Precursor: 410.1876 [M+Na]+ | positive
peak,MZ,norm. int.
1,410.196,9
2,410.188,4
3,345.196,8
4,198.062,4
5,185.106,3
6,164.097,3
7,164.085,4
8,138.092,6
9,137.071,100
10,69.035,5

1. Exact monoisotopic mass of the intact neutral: 387.1980
2. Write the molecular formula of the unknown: C21H29N3O2S
3. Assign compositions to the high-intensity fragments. 138.092 C8H12NO+, 137.071 C7H9N2O+, 69.035 C4H5O+
4. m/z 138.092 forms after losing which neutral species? C13H17N2NaOS
5. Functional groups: amide, tertiary amine, piperazine, thiophene
6. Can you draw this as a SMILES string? Cc1ccc(C(=O)N2CCN(C3CN(C(=O)C45CCCCC4C5)C3)CC2)s1
7. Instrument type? Bruker timsTOF Pro 2
8. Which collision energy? 40 eV
9. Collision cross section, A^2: 195.4
